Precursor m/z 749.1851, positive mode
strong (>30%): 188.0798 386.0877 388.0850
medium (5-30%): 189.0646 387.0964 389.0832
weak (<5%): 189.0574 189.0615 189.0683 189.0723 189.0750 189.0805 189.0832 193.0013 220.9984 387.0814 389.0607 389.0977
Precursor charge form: [2M+Na]+. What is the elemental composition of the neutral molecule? C17H18ClN3O4. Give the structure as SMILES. COc1ccc(C(NC(=O)c2cc(C3CC3)n(C)n2)C(=O)O)cc1Cl. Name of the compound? 2-(3-chloro-4-methoxyphenyl)-2-[(5-cyclopropyl-1-methyl-1H-pyrazol-3-yl)formamido]acetic acid. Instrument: Bruker timsTOF Pro 2. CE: 40 eV. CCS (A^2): 272.7.
